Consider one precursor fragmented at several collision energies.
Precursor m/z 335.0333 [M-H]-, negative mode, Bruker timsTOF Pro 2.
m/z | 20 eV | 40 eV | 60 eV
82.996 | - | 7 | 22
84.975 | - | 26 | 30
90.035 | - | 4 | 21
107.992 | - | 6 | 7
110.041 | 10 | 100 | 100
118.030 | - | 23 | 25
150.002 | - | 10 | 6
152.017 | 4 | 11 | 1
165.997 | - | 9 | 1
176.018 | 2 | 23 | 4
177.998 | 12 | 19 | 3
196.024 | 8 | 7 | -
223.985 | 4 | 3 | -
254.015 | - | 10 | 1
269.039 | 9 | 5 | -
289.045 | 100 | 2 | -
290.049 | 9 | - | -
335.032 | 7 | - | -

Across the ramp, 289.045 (C14H10FN2O2S-) is the base peak at the low end and 110.041 (C6H5FN-) at the high end.
Question: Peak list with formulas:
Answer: 289.045 C14H10FN2O2S-; 177.998 C8H4NO2S-; 176.018 C9H6NOS-; 152.017 C7H6NOS-; 150.002 C7H4NOS-; 118.030 C7H4NO-; 110.041 C6H5FN-; 90.035 C6H4N-
Question: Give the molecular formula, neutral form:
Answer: C15H13FN2O2S2
Question: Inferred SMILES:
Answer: O=C(Nc1ccccc1F)C1CSCN1C(=O)c1ccsc1
